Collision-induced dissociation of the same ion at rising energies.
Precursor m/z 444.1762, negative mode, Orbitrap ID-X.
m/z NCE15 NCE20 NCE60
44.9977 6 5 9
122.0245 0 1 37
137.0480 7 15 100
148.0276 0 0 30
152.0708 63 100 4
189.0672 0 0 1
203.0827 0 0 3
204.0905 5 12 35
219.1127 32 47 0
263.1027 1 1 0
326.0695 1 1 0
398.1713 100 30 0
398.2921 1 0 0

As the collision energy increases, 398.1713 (C21H24N3O5-) gives way to 137.0480 (C7H7NO2-) as the dominant ion.
- Precursor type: [M+HCOO]-
- What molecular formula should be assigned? C21H25N3O5
- Please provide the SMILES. O1CC(C)(C)C(=O)N(C)c2cc(NC(=O)Nc3cccc(OC)c3OC)ccc21
